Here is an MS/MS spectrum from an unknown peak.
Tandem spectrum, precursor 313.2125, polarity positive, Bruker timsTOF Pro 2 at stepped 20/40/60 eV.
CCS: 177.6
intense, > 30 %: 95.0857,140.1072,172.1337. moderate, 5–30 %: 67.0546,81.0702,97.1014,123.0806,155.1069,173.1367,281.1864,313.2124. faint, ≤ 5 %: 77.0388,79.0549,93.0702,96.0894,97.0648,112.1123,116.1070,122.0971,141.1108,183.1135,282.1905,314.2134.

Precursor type [M+H]+; M(neutral) = 313.2125 - 1.0073 = 312.2052 Da.
How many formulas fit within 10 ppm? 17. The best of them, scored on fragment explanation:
C16H28N2O4 +1.0 ppm, 89%
C9H28N8O2S -1.2 ppm, 43%
C10H29N6O3P +4.3 ppm, 41%
C14H25FN6O -6.9 ppm, 48%
C12H24N8O2 +9.6 ppm, 84%
The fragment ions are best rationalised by C16H28N2O4 (delta +1.0 ppm, RDBE 4).
Top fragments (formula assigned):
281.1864 C15H25N2O3+, loss of methanol (CH4O)
172.1337 C9H18NO2+, loss of C7H11NO2
155.1069 C9H15O2+, loss of C7H14N2O2
140.1072 C8H14NO+, loss of C8H15NO3
123.0806 C8H11O+, loss of C8H18N2O3
95.0857 C7H11+, loss of C9H18N2O4
67.0546 C5H7+, loss of C11H22N2O4
Give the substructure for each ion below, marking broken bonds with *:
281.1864 *C(=O)C1CCCCCC1NC(=O)NC1CCC(O)CC1
172.1337 *NC1CCCCCC1C(=O)OC
155.1069 *C1CCCCCC1C(=O)OC
123.0806 *C(=O)C1CCCCCC1*
Confirmed: C1(C(=O)OC)CCCCCC1NC(=O)NC1CCC(O)CC1 (C16H28N2O4).
